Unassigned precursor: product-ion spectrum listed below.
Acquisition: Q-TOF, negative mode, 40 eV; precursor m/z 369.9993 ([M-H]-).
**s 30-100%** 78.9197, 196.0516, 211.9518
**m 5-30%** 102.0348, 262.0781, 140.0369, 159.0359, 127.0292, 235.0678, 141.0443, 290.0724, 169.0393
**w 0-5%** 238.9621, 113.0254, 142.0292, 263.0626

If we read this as [M-H]-, the neutral should be 369.9993 + 1.0073 = 371.0066 Da.
Elemental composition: C17H11BrFN3O, -1.0 ppm, RDBE 13.
Can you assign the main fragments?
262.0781 C16H9FN3-, loss of CHBrO
196.0516 C11H6N3O-, loss of C6H4BrF
140.0369 C9H4N2-, loss of C8H6BrFNO
102.0348 C7H4N-, loss of C10H6BrFN2O
78.9197 Br-, loss of C17H10FN3O; bromide
Annotated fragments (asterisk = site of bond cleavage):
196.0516 *NCc1ncc(-c2ccc(C#N)cc2)o1
102.0348 *c1ccc(C#N)cc1
The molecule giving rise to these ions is N#Cc1ccc(-c2cnc(CNc3ccc(F)c(Br)c3)o2)cc1 (C17H11BrFN3O).
